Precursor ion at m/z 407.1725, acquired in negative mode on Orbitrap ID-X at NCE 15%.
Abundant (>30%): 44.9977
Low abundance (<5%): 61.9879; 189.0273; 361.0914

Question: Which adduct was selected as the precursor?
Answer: [M+HCOO]-
Question: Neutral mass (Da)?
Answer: 362.1743
Question: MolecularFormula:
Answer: C21H22N4O2
Question: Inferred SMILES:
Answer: O=C(c1ccc(-n2cnnc2)cc1)N1CCC(C(O)c2ccccc2)CC1
